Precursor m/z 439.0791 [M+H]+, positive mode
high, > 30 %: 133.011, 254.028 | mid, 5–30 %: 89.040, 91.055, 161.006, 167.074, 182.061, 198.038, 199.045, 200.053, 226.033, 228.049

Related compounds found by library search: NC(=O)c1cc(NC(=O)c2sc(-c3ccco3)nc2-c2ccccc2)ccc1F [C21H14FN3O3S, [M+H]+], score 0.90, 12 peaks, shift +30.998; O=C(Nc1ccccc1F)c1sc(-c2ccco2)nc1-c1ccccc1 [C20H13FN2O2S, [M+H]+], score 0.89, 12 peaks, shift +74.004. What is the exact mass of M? 438.0708. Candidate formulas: C22H18N2O4S2 (+2.3 ppm), C27H18O2S2 (-6.8 ppm), C20H17F3N2O2S2 (+7.9 ppm), C15H17ClF2N4O7 (-8.1 ppm), C9H20F5N4O6PS (-9.8 ppm); 350 CHNOPSFCl formulas within 10 ppm. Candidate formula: C22H18N2O4S2. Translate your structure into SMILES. s1c(-c2ccco2)nc(-c2ccccc2)c1C(=O)Nc1cc(S(C)(=O)=O)ccc1C. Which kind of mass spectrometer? Bruker timsTOF Pro 2. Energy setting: 60 eV. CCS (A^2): 190.0.
